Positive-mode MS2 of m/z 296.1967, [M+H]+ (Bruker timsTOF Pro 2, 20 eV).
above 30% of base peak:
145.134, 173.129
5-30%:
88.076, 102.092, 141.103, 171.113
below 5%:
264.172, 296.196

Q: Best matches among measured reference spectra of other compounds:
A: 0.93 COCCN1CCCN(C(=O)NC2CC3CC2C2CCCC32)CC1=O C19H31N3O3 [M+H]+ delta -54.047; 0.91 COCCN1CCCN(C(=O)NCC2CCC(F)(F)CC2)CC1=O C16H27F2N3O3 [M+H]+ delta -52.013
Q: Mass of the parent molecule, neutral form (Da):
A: 295.1896
Q: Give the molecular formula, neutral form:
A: C15H25N3O3
Q: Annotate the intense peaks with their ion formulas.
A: 173.129 C8H17N2O2+; 145.134 C7H17N2O+; 141.103 C7H13N2O+
Q: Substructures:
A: lactam, methoxy, urea, alkyne
Q: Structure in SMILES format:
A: C#CC(NC(=O)N1CCCN(CCOC)C(=O)C1)C(C)C
Q: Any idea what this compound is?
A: 4-(2-methoxyethyl)-N-(4-methylpent-1-yn-3-yl)-3-oxo-1,4-diazepane-1-carboxamide
